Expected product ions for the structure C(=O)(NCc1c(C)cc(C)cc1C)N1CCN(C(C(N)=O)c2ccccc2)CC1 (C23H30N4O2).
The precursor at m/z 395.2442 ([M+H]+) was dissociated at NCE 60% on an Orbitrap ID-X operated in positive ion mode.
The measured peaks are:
Big peaks (above 30% of base peak): m/z 106.0649	133.1010	175.1231
Mid-size peaks (5-30%): m/z 87.0915	91.0539	105.0697	134.0598
Small peaks (below 5%): m/z 79.0538
